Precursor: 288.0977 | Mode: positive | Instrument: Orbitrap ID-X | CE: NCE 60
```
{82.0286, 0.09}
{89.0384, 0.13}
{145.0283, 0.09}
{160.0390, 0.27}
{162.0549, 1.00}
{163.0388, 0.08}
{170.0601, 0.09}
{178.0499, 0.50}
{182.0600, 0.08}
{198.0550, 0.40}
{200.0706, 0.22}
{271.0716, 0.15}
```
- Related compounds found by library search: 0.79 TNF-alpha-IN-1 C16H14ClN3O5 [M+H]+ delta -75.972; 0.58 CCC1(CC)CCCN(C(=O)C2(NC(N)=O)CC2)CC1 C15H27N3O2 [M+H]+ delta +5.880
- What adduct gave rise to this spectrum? [M+H]+
- Determine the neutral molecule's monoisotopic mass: 287.0906
- Which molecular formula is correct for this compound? C14H13N3O4
- Which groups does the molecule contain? imide, primary amine, benzene ring
- Annotation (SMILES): NCc1cccc2c1C(=O)N(C1CCC(=O)NC1=O)C2=O
- Name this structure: 4-(aminomethyl)-2-(2,6-dioxopiperidin-3-yl)isoindoline-1,3-dione
